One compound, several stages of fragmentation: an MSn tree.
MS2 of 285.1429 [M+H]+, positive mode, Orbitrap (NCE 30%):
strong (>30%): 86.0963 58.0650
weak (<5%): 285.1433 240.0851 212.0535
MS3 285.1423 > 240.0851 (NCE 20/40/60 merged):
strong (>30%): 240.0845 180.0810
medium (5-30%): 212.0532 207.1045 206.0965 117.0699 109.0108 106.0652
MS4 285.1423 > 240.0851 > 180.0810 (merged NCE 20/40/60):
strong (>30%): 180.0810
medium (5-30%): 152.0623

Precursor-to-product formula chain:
C17H21N2S+ -(C2H7N)-> C15H14NS+ -(C2H4S)-> C13H10N+
Formula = C17H20N2S
Smiles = CN(C)CCCN1c2ccccc2Sc2ccccc21
Name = promazine
